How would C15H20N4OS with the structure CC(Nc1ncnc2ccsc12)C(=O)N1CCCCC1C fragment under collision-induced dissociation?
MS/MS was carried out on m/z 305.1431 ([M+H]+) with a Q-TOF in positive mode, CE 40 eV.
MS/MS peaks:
mz,intensity,formula
100.113,6,C6H14N+
151.033,16,
178.044,100,C8H8N3S+
180.040,5,
